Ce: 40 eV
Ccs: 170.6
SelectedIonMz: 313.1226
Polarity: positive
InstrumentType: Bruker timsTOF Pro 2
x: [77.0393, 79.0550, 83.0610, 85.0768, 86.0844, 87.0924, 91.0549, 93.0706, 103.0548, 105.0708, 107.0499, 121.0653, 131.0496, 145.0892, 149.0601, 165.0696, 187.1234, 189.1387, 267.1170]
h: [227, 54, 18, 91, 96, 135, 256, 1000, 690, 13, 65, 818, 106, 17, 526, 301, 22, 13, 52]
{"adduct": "[M+H]+", "formula": "C14H20N2O4S", "smiles": "Cc1ccccc1C(C(=O)O)N1CCN(S(C)(=O)=O)CC1"}
